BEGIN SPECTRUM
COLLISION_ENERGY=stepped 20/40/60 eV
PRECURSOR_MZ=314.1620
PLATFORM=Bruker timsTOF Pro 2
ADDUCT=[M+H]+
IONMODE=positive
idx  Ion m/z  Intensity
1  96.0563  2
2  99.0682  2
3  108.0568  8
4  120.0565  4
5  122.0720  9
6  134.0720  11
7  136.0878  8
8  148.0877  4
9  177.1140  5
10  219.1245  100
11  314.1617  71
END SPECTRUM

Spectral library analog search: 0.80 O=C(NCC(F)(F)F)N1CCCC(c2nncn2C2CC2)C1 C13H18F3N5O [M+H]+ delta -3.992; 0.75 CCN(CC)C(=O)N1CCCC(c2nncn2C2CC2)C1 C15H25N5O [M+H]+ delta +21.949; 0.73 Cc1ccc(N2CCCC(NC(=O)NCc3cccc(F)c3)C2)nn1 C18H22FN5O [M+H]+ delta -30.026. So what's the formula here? C16H19N5O2. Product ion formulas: 219.1245 C11H15N4O+, 134.0720 C7H8N3+, 122.0720 C6H8N3+. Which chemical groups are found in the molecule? amide, pyridine. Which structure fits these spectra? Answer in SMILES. O=C(COc1cccnc1)N1CCCN(c2cccnn2)CC1.
